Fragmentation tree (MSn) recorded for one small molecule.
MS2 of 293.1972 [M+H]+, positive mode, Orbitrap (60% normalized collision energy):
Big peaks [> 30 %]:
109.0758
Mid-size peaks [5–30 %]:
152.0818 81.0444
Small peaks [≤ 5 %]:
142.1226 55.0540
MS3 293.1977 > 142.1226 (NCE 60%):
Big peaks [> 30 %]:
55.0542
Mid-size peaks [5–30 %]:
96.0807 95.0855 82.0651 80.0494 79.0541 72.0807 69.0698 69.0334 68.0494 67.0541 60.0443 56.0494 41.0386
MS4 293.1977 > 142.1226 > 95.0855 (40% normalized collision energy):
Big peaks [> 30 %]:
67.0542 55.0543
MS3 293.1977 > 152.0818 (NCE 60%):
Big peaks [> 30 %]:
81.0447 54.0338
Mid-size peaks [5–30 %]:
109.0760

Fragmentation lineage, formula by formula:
C15H25N4O2+ -(C7H9N3O)-> C8H16NO+ -(CH5NO)-> C7H11+
C15H25N4O2+ -(C8H15NO)-> C7H10N3O+
formula: C15H24N4O2
smiles: CCn1ccnc1CNC(=O)N1CC(C)(C)C2COCC21
